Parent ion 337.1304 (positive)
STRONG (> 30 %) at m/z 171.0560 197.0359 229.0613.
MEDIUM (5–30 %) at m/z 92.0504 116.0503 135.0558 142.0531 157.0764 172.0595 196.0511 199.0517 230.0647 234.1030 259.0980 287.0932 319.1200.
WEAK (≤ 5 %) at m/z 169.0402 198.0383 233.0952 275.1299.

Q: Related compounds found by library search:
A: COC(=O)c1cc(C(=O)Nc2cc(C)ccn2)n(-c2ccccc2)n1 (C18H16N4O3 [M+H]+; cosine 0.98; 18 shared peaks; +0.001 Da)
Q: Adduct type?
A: [M+H]+
Q: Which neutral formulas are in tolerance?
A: C12H21ClF4N2O2 (+1.1 ppm), C18H16N4O3 (+2.6 ppm), C16H13FN8 (-4.8 ppm), C8H22F2N6O2S2 (+5.2 ppm); 66 CHNOPSFCl formulas within 10 ppm
Q: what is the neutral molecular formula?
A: C18H16N4O3
Q: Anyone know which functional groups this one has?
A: ester, amide, methoxy, benzene ring, pyridine, pyrazole
Q: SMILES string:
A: COC(=O)c1cc(C(=O)Nc2ccc(C)cn2)n(-c2ccccc2)n1
Q: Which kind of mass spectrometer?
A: Bruker timsTOF Pro 2
Q: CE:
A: 40 eV
